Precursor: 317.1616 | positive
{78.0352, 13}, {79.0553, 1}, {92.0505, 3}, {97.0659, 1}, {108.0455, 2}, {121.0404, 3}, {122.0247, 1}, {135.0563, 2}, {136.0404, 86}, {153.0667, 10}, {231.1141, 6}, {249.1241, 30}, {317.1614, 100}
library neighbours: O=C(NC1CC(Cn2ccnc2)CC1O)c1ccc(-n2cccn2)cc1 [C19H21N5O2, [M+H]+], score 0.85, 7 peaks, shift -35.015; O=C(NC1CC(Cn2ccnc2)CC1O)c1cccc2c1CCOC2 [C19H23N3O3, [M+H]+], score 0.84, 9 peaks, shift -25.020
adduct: [M+H]+
formula: C16H20N4O3
smiles: COc1ccncc1C(=O)NC1CC(Cn2ccnc2)CC1O
instrument: Bruker timsTOF Pro 2
collision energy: 20/40/60 eV combined
ccs: 179.7
